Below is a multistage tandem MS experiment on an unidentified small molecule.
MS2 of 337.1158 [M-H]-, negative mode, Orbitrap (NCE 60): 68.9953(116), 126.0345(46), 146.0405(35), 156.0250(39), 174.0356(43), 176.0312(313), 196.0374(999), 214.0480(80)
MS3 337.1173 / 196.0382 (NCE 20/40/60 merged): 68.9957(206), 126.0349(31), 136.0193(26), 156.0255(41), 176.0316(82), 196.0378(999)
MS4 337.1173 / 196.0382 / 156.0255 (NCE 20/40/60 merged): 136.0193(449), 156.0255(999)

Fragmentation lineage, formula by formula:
C17H16F3N2O2-, minus C7H11NO2 gives C10H5F3N-, minus F2H2 gives C10H3FN-
formula	C17H17F3N2O2
smiles	O=C(NCC1CCCOC1)c1cnc2ccccc2c1C(F)(F)F
